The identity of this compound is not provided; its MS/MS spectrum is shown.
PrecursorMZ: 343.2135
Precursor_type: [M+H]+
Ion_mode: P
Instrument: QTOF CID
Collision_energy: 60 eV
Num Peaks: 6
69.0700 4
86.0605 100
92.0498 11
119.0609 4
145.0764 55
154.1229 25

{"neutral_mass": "342.2056", "precursor_ion": "C19H27N4O2+", "fragments": "154.1229 C9H16NO+; 145.0764 C9H9N2+; 86.0605 C4H8NO+", "formula": "C19H26N4O2", "rdbe": "9", "groups": "amide; tertiary amine; benzene ring; morpholine; imidazole", "smiles": "CC(NC(=O)C1COCCN1C1CCCC1)c1nc2ccccc2[nH]1"}
